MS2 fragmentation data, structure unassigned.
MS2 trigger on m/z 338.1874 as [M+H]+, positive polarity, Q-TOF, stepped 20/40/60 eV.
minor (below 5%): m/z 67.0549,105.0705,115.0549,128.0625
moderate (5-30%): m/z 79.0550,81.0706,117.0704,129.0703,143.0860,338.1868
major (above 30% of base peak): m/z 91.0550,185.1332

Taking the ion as [M+H]+, the neutral mass is 338.1874 - 1.0073 = 337.1801 Da.
Of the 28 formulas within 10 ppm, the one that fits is C20H23N3O2 (+3.3 ppm, RDBE 11).
Explaining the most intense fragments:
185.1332 C14H17+, loss of C6H7N3O2
129.0703 C10H9+, loss of C10H15N3O2
117.0704 C9H9+, loss of C11H15N3O2
91.0550 C7H7+, loss of C13H17N3O2; benzyl/tropylium
81.0706 C6H9+, loss of C14H15N3O2
Bond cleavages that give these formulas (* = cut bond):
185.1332 *C1(Cc2ccccc2)CC2CCC1C2
91.0550 *Cc1ccccc1
81.0706 *CC1CCC(*)C1
It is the C20H23N3O2 compound drawn as Cn1ccc(NC(=O)C2(Cc3ccccc3)CC3CCC2C3)nc1=O.
Without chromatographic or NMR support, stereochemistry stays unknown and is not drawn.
